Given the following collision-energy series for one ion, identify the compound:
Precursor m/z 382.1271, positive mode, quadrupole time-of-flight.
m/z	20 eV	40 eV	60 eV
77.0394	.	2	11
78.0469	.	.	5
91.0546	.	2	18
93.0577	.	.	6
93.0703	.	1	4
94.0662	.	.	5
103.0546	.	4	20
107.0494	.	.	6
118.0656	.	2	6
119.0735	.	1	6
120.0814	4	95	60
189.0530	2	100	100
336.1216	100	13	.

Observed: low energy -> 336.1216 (C18H17F3NO2+) base peak; high energy -> 189.0530 (C9H8F3O+) base peak.
Which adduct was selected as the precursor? [M+H]+
Major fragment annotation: 336.1216 C18H17F3NO2+, 189.0530 C9H8F3O+, 103.0546 C8H7+, 91.0546 C7H7+
From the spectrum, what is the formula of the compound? C19H18F3NO4
Annotation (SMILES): CC(C(=O)O)c1cccc(NC(=O)Cc2cccc(OCC(F)(F)F)c2)c1
